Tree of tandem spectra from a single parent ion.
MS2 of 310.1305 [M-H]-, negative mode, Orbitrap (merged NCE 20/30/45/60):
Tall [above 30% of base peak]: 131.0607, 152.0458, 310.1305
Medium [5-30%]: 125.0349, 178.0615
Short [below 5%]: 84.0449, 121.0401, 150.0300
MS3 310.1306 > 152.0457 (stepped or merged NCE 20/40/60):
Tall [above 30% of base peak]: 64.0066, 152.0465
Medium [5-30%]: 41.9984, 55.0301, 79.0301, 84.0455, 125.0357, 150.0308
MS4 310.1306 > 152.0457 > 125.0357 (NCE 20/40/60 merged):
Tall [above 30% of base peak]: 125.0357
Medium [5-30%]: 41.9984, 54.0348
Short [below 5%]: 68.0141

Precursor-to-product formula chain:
C16H16N5O2- -(C10H10N2)-> C6H6N3O2- -(CHN)-> C5H5N2O2-
{"formula": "C16H17N5O2", "smiles": "Cc1nc2ccccc2n1C1CN(c2cc(=O)n(C)c(=O)[nH]2)C1"}
